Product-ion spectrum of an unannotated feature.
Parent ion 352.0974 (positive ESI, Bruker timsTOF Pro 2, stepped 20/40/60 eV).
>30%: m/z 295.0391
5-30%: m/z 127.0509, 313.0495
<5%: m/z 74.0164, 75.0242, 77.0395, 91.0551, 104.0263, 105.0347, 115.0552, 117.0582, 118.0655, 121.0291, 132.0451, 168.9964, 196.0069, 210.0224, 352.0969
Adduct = [M+H]+
Neutral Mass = 351.0889
Formula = C15H17N3O5S
Smiles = CN1C(=O)CC(NS(=O)(=O)c2cccc(C(=O)NC3CC3)c2)C1=O
